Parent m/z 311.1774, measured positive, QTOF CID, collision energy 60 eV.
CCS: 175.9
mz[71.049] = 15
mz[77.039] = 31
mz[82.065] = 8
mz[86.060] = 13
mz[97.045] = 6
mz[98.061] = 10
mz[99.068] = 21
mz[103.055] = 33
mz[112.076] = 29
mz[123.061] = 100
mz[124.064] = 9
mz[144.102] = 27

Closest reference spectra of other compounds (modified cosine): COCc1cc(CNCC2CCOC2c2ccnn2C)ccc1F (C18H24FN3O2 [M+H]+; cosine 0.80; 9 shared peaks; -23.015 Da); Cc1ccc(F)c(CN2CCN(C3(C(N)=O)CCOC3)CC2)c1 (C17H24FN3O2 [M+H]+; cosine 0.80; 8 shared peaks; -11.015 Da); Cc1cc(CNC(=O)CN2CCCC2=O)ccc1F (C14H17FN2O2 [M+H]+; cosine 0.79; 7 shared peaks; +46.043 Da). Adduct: [M+H]+. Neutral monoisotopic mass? 310.1693. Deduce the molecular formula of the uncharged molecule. C16H23FN2O3. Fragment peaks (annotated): 123.061 C8H8F+; 103.055 C8H7+; 77.039 C6H5+. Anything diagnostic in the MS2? 77.039 = phenyl. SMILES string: COCC1COCCN1CC(=O)NCc1ccc(C)c(F)c1.
